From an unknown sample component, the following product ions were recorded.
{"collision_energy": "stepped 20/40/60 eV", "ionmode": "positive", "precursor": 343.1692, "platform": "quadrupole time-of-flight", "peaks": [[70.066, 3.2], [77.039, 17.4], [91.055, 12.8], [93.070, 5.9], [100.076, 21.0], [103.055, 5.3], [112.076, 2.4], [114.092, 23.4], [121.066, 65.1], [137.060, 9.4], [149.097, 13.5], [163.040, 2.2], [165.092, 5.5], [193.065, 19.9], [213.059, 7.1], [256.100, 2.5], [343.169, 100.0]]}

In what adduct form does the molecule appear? [M+H]+. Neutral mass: 342.1613. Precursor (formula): C16H27N2O4S+. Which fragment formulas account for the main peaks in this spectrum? 121.066 C8H9O+, 114.092 C6H12NO+, 100.076 C5H10NO+. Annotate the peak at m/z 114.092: C6H12NO+. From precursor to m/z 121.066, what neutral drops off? C8H18N2O3S. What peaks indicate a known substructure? 100.076 = methylene-morpholinium; 77.039 = phenyl. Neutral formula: C16H26N2O4S. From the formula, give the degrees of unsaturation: 5. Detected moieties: tertiary amine, sulfonamide, benzene ring, morpholine. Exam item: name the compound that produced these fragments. 4-ethoxy-2,5-dimethyl-N-[2-(morpholin-4-yl)ethyl]benzene-1-sulfonamide. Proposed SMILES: CCOc1cc(C)c(S(=O)(=O)NCCN2CCOCC2)cc1C.
